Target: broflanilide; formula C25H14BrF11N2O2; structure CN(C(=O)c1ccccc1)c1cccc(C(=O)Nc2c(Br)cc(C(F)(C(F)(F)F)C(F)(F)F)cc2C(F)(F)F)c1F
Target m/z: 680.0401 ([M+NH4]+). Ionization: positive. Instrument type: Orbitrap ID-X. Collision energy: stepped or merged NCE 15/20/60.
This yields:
Dominant (30-100%): 105.0334 [C7H5O+],209.0839 [C14H11NO+],256.0771 [C15H11FNO2+]
Intermediate (5-30%): 95.0489,180.0807 [C13H10N+],208.0763,241.0737,274.0890
